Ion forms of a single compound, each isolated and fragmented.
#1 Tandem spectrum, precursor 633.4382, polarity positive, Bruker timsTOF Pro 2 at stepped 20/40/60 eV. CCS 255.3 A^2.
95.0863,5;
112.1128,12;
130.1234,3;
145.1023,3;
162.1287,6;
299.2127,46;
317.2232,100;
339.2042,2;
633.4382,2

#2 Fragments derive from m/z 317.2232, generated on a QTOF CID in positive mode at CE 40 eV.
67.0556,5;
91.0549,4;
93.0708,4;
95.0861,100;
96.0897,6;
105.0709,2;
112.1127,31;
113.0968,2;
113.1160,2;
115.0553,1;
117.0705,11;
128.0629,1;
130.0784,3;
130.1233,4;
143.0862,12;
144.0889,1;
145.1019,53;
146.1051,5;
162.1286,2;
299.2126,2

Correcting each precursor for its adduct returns 316.2155 from 633.4382 as [2M+H]+; 316.2159 from 317.2232 as [M+H]+.
What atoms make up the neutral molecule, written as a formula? C19H28N2O2
What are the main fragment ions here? from the [M+H]+ precursor, 145.1019 C11H13+, 143.0862 C11H11+, 117.0705 C9H9+, 112.1127 C7H14N+, 95.0861 C7H11+
Structure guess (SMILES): CC1(CNC(=O)NCC2CCCC(O)C2)Cc2ccccc2C1
